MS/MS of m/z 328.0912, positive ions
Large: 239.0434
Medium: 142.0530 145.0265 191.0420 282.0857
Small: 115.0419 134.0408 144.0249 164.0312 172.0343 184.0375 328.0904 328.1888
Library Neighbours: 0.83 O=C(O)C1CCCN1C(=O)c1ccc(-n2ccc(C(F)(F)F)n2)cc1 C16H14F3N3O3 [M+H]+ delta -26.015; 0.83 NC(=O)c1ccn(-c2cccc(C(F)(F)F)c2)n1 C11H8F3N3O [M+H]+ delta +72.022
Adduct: [M+H]+
Neutral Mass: 327.0831
Candidate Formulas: C14H12F3N3O3 (+2.6 ppm), C13H23Cl2NO2S (+3.9 ppm), C8H13F3N7O2P (+5.7 ppm), C14H18ClN3O2S (+9.5 ppm); 71 CHNOPSFCl formulas within 10 ppm
Formula: C14H12F3N3O3
Groups: carboxylic acid, amide, benzene ring, pyrazole, trifluoromethyl
Smiles: CC(NC(=O)c1ccn(-c2cccc(C(F)(F)F)c2)n1)C(=O)O
Instrument: Bruker timsTOF Pro 2
Collision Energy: stepped 20/40/60 eV
Ccs: 176.1
